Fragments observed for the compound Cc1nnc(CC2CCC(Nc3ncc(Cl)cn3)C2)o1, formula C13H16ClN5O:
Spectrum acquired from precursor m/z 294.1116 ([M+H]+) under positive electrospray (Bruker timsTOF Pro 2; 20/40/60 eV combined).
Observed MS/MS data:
BIG PEAKS [above 30% of base peak]: m/z 130.0176 [C4H5ClN3+],165.1033 [C9H13N2O+],294.1120 [C13H17ClN5O+]
MID-SIZE PEAKS [5-30%]: m/z 99.0559 [C4H7N2O+],238.0749,252.1021 [C11H15ClN5+]
SMALL PEAKS [below 5%]: m/z 103.0063,276.1021 [C13H15ClN5+]
CCS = 163.5
